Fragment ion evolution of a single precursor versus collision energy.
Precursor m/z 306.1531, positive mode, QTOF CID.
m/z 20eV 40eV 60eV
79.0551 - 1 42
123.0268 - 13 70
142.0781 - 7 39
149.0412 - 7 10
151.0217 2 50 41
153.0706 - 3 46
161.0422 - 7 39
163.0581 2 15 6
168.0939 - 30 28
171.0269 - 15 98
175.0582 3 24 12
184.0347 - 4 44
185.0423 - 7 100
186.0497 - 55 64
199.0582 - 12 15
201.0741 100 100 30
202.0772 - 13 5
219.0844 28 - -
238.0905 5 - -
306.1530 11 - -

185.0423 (C12H9S+) becomes the base peak at high energy, while 201.0741 (C13H13S+) holds that role at low energy.
Q: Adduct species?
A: [M+H]+
Q: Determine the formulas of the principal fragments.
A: 219.0844 C13H15OS+; 201.0741 C13H13S+; 199.0582 C13H11S+; 186.0497 C12H10S+; 185.0423 C12H9S+; 184.0347 C12H8S+; 175.0582 C11H11S+; 171.0269 C11H7S+
Q: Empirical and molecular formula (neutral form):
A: C17H23NO2S
Q: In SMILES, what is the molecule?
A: Cc1ccc(SC2CCCC2)c(C(=O)N2CCC(O)C2)c1
Q: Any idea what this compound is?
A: (3R)-1-[2-(cyclopentylsulfanyl)-5-methylbenzoyl]pyrrolidin-3-ol
